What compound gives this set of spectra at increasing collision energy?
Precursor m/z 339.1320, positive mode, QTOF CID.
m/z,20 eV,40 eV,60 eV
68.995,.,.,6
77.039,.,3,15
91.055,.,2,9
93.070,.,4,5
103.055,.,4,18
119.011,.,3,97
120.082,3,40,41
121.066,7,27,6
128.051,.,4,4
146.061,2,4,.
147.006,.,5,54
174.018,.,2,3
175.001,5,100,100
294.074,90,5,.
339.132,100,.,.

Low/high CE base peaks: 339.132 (C17H18F3N2O2+) / 175.001 (C7H2F3O2+).
adduct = [M+H]+
fragments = 294.074 C15H11F3NO2+, 175.001 C7H2F3O2+, 147.006 C6H2F3O+, 119.011 C5H2F3+, 77.039 C6H5+
formula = C17H17F3N2O2
smiles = CN(C)CCc1ccc(NC(=O)c2cc(F)c(F)c(O)c2F)cc1
